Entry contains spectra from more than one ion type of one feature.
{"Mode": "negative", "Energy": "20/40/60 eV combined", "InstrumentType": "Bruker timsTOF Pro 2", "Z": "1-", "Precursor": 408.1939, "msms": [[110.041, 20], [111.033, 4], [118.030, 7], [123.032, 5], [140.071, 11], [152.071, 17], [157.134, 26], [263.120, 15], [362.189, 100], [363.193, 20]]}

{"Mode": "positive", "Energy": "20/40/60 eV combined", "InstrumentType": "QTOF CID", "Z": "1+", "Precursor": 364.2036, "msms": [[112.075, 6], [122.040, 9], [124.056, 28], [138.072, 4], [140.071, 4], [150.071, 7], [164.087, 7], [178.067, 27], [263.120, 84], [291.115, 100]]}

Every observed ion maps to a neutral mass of 363.1957 from 408.1939 as [M+HCOO]-, 363.1963 from 364.2036 as [M+H]+.
Q: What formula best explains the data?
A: C19H26FN3O3
Q: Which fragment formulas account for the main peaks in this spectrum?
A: from the [M+H]+ precursor, 291.115 C15H16FN2O3+, 263.120 C14H16FN2O2+, 178.067 C10H9FNO+, 124.056 C7H7FN+, 122.040 C7H5FN+
Q: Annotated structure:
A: CCN(CC(=O)NC(C)(C)C)C(=O)C1CC(=O)N(c2ccccc2F)C1
